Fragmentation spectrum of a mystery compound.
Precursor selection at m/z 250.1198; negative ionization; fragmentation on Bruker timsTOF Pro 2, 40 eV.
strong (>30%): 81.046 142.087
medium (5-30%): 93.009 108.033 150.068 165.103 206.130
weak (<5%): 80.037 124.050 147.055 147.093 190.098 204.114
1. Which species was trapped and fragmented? [M-H]-
2. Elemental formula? C12H17N3O3
3. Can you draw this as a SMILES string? Cc1[nH]ncc1C(=O)N1CCC(C(=O)O)CC1C
4. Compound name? rac-(2R,4R)-2-methyl-1-(5-methyl-1H-pyrazole-4-carbonyl)piperidine-4-carboxylic acid
